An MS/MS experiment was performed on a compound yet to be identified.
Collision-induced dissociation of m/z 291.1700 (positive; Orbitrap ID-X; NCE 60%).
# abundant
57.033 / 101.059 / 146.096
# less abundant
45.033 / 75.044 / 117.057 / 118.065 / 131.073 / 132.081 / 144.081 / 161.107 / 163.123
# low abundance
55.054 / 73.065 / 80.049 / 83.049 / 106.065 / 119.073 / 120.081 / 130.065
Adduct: [M+H]+
Formula: C16H22N2O3
Smiles: CC1OCCOC1C(=O)N1CCC(c2ccccn2)CC1
Name: rac-2-{1-[(2R,3R)-3-methyl-1,4-dioxane-2-carbonyl]piperidin-4-yl}pyridine
